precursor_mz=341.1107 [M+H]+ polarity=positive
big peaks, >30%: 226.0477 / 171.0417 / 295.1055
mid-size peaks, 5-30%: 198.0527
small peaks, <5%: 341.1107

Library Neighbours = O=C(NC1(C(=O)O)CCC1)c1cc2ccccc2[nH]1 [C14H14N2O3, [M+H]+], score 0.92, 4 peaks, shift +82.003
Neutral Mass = 340.1035
Formula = C16H15F3N2O3
Fragments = 295.1055 C15H14F3N2O+; 226.0477 C11H7F3NO+; 198.0527 C10H7F3N+
Smiles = O=C(O)C1CCCN1Cc1coc(-c2ccccc2C(F)(F)F)n1
Instrument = Orbitrap ID-X
Collision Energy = 30% (normalized)
